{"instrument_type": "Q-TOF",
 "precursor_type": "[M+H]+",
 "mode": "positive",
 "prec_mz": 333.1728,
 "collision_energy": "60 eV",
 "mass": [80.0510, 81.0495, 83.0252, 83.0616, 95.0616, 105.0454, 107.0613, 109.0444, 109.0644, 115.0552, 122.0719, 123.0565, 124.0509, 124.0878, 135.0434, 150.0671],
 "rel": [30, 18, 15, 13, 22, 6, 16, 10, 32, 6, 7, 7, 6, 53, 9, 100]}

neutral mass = 332.1649
formula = C17H21FN4O2
diagnostic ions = 109.0444 = fluorobenzyl
smiles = COCCc1cc(NC(=O)NC2CC2c2ccc(F)cc2)n(C)n1
name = 3-[(1R,2S)-2-(4-fluorophenyl)cyclopropyl]-1-[3-(2-methoxyethyl)-1-methyl-1H-pyrazol-5-yl]urea
